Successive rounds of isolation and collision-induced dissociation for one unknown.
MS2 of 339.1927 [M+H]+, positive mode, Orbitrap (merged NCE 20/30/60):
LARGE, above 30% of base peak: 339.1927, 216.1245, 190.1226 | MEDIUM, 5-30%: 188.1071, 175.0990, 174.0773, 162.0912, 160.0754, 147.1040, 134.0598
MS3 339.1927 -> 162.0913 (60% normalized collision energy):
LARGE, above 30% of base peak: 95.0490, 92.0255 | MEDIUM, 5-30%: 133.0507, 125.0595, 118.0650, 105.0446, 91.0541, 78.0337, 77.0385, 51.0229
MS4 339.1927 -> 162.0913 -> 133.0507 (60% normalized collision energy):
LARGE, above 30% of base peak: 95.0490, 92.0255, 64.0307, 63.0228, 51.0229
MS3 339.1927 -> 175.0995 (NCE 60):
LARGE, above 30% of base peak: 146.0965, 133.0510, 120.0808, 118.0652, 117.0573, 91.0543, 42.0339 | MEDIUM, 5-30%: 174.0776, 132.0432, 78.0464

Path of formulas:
C18H23N6O+ -(C8H11N5)-> C10H12NO+
C18H23N6O+ -(C7H10N5)-> C11H13NO+
Based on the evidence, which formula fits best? C18H22N6O
Tentative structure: COc1cccc(N2CCCC(Nc3ncnc4c3cnn4C)C2)c1
